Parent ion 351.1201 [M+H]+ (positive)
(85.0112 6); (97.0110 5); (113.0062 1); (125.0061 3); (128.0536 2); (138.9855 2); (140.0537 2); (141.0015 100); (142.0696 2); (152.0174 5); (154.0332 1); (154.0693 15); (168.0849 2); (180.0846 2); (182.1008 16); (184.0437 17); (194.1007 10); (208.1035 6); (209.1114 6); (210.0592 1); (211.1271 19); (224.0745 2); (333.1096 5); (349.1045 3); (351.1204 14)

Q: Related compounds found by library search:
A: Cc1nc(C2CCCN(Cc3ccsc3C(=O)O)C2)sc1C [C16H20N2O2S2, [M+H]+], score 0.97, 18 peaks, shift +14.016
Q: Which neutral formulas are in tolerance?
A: C17H22N2O2S2 (+1.6 ppm), C25H15FO (+6.1 ppm), C12H20F2N6S2 (-8.8 ppm); 102 CHNOPSFCl formulas within 10 ppm
Q: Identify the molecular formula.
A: C17H22N2O2S2
Q: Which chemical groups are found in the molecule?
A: carboxylic acid, tertiary amine, piperidine, thiophene, thiazole
Q: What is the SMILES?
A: CC(C)c1csc(C2CCCN(Cc3ccsc3C(=O)O)C2)n1
Q: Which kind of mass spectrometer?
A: Bruker timsTOF Pro 2
Q: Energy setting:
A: 40 eV
Q: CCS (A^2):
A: 173.7
